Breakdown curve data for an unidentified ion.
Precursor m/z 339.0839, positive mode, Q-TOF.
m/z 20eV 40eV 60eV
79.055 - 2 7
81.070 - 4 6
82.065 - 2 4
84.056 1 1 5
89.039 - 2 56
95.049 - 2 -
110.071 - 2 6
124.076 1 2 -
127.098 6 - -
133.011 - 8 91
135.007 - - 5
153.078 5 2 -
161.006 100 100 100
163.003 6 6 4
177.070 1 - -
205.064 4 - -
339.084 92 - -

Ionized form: [M+H]+. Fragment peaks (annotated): 161.006 C9H5OS+; 133.011 C8H5S+. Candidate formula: C15H18N2O3S2. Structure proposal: NS(=O)(=O)CC1CCN(C(=O)c2cc3ccccc3s2)CC1. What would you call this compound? [1-(1-benzothiophene-2-carbonyl)piperidin-4-yl]methanesulfonamide.
